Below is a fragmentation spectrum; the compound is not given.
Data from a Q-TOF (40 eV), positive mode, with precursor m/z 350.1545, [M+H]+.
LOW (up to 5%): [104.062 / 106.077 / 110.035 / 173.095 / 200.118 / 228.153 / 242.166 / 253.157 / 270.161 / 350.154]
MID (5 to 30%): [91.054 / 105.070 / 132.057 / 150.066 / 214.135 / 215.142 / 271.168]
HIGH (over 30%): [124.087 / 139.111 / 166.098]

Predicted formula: C17H23N3O3S. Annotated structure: CC(C)(C)c1cc(NC(=O)C(C)S(C)(=O)=O)n(-c2ccccc2)n1.
